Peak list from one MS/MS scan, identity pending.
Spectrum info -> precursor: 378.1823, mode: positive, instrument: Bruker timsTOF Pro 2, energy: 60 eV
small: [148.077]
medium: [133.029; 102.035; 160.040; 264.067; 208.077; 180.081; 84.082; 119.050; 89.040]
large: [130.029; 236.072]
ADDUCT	[M+H]+
NEUTRAL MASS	377.1739
FRAGMENTS	264.067 C16H10NO3+, 236.072 C15H10NO2+, 208.077 C14H10NO+, 180.081 C13H10N+, 160.040 C9H6NO2+, 133.029 C8H5O2+, 130.029 C8H4NO+, 102.035 C7H4N+
DIAGNOSTIC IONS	84.082 = tetrahydropyridinium (piperidine type)
FORMULA	C22H23N3O3
SMILES	CN(C(=O)c1cccc(CN2C(=O)c3ccccc3C2=O)c1)C1CCNCC1
